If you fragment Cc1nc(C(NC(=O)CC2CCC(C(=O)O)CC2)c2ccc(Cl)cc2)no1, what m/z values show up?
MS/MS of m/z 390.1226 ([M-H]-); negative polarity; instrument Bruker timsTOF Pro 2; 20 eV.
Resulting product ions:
390.1242 88 C19H21ClN3O4-
363.1111 15 C18H20ClN2O4-
348.1120 13 C17H19ClN3O3-
331.0876 100 C17H16ClN2O3-
330.1029 66 C17H17ClN3O2-
321.1033 9
304.0760 51
287.0970 8
249.0316 40
222.0442 60 C10H9ClN3O-
195.0328 25 C9H8ClN2O-
184.0981 46 C9H14NO3-
167.0718 24 C9H11O3-
166.0870 9 C9H12NO2-
83.0255 82 C3H3N2O-
CCS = 191.1
